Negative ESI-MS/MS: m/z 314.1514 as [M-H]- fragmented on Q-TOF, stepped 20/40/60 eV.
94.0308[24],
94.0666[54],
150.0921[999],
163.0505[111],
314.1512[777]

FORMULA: C17H21N3O3
PRECURSOR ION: C17H20N3O3-
FRAGMENTS: 163.0505 C8H7N2O2-; 150.0921 C9H12NO-; 94.0666 C6H8N-
SMILES: c1(CNC(=O)c2noc3c2CC(C)(C)CC3)cc(C)[nH]c(=O)c1
